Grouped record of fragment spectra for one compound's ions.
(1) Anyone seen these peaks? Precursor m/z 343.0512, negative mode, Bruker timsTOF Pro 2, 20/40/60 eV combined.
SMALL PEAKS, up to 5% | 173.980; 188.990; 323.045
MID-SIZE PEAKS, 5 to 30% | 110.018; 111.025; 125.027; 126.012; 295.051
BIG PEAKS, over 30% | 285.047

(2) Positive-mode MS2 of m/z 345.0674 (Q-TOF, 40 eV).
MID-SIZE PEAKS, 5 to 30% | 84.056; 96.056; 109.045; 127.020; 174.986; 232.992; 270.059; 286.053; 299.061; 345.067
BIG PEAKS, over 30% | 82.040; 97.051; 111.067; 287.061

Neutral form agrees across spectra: 344.0585 from 343.0512 as [M-H]-; 344.0601 from 345.0674 as [M+H]+.
1. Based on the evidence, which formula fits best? C12H13FN4O5S
2. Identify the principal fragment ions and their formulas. from the [M-H]- precursor, 323.045 C12H11N4O5S-; 295.051 C11H11N4O4S-; 285.047 C10H10FN4O3S-; 111.025 C6H4FO-
3. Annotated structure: c1(F)cc(S(=O)(=O)NCc2cnnn2C)ccc1OCC(=O)O
